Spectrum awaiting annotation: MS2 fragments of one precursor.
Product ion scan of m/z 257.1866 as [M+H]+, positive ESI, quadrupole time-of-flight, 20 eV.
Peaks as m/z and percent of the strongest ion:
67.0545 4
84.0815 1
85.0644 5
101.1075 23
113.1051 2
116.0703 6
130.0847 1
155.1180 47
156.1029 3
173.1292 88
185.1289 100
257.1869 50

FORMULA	C13H24N2O3
NAME	1-(2-methylpiperazin-1-yl)-3-(oxan-4-yloxy)propan-1-one
SMILES	CC1CNCCN1C(=O)CCOC1CCOCC1
